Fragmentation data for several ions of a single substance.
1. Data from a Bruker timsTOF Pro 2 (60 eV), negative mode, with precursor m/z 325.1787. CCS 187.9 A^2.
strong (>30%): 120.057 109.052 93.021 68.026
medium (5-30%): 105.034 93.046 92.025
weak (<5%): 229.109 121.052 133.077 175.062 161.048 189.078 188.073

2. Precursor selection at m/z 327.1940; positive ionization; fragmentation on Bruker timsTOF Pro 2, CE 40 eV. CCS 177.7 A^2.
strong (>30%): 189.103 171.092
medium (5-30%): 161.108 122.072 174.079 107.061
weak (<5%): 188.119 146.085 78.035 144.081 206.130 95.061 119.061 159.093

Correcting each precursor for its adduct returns 326.1860 from 325.1787 as [M-H]-; 326.1867 from 327.1940 as [M+H]+.
1. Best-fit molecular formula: C17H22N6O
2. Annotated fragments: from the [M+H]+ precursor, 189.103 C11H13N2O+, 171.092 C11H11N2+, 161.108 C10H13N2+, 122.072 C6H8N3+, 107.061 C6H7N2+
3. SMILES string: c1(C2(NC(=O)C3CN(c4ccccn4)CC3C)CCC2)nnc[nH]1
